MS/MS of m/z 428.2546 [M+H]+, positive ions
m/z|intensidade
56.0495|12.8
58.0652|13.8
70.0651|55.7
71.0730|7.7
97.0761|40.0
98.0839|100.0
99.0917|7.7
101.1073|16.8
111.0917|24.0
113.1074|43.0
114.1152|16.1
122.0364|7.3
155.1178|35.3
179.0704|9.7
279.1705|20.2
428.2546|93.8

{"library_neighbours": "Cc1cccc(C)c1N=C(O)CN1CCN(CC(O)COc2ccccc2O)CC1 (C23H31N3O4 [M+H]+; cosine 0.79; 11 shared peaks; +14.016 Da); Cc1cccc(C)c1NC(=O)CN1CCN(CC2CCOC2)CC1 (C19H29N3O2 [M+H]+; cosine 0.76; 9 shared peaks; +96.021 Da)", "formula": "C24H33N3O4", "class": "Anisoles", "smiles": "COc1ccccc1OCC(O)CN1CCN(CC(=O)Nc2c(C)cccc2C)CC1", "name": "ranolazine", "instrument": "Orbitrap ID-X", "collision_energy": "NCE 20/45/60 merged"}
